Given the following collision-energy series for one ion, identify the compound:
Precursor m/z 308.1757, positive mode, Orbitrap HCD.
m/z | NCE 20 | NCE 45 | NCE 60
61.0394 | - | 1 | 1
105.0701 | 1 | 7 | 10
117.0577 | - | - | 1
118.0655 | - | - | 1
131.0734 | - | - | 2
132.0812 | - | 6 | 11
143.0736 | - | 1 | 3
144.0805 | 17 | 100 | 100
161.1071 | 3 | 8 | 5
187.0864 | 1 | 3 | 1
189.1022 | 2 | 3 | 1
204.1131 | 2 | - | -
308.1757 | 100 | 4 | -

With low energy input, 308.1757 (C19H22N3O+) is the prominent product ion; with high energy input, 144.0805 (C10H10N+) is.
adduct	[M+H]+
fragments	144.0805 C10H10N+, 132.0812 C9H10N+
formula	C19H21N3O
smiles	CC(NC(=O)N1CCC2Cc3ncccc3C21)c1ccccc1
